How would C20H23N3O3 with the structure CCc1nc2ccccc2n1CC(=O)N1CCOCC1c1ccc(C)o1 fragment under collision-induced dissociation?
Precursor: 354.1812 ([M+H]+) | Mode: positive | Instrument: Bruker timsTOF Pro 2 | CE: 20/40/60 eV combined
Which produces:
354.183 100 C20H24N3O3+
230.129 6 C13H16N3O+
202.098 3 C11H12N3O+
187.087 4 C11H11N2O+
160.099 24 C10H12N2+
159.092 45 C10H11N2+
147.092 14 C9H11N2+
145.076 5 C9H9N2+
132.068 3 C8H8N2+
131.061 3 C8H7N2+
109.065 2 C7H9O+
95.050 8 C6H7O+
86.061 5 C4H8NO+
